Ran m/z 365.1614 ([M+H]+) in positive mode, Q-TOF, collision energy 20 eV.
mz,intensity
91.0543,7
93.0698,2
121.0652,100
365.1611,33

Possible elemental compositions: C12H22ClFN8O2 (+0.8 ppm), C20H20N4O3 (+1.6 ppm), C17H24ClF3N2O (+3.3 ppm), C17H26F2O4S (+5.9 ppm); 83 CHNOPSFCl formulas within 10 ppm
Molecular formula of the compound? C20H20N4O3
Label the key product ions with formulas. 121.0652 C8H9O+; 91.0543 C7H7+
To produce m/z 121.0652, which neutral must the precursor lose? C12H12N4O2
Output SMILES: COc1ccccc1Cn1cnc2cc(C(=O)N3CCNC(=O)C3)ccc21
